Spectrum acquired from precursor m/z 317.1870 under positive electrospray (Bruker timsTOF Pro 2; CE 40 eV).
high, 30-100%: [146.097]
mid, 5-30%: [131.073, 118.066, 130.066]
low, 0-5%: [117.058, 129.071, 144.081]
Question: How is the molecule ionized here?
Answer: [M+H]+
Question: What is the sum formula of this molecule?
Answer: C18H24N2O3
Question: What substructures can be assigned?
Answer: ester; amide; methoxy; aniline nitrogen; benzene ring; piperidine
Question: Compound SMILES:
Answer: COC(=O)C1CCN(C(=O)CN2c3ccccc3CC2C)CC1
Question: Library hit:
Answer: methyl 1-[2-(2-methyl-2,3-dihydro-1H-indol-1-yl)acetyl]piperidine-4-carboxylate
